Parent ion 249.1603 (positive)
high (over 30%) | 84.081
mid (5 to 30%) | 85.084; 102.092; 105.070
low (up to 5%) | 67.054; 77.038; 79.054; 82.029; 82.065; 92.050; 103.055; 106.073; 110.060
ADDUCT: [M+H]+
NEUTRAL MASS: 248.1525
CANDIDATE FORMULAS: C14H20N2O2 (+2.2 ppm), C12H25O3P (-4.5 ppm), C13H25ClO2 (-5.2 ppm), C9H21ClN6 (+5.6 ppm), C7H17FN8O (+8.4 ppm); 7 CHNOPSFCl formulas within 10 ppm
FORMULA: C14H20N2O2
FRAGMENTS: 105.070 C8H9+; 103.055 C8H7+; 102.092 C5H12NO+; 84.081 C5H10N+; 82.065 C5H8N+; 79.054 C6H7+
SMILES: C1(O)CCCN(C(=O)NCCc2ccccc2)C1
INSTRUMENT: Bruker timsTOF Pro 2
COLLISION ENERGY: 40 eV
CCS: 153.6
